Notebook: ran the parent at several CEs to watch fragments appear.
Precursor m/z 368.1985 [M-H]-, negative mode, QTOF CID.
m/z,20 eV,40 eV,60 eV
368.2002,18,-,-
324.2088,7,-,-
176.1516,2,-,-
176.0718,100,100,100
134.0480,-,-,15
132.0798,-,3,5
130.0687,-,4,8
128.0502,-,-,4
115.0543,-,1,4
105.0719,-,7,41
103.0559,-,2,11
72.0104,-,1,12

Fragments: 176.0718 C10H10NO2-, 134.0480 C7H6N2O-, 105.0719 C8H9-, 103.0559 C8H7-, 72.0104 C2H2NO2-
Formula: C21H27N3O3
Smiles: Cc1nn(CC(C)C)c(C)c1CC(=O)N1Cc2ccccc2CC1C(=O)O
Name: 2-{2-[3,5-dimethyl-1-(2-methylpropyl)-1H-pyrazol-4-yl]acetyl}-1,2,3,4-tetrahydroisoquinoline-3-carboxylic acid
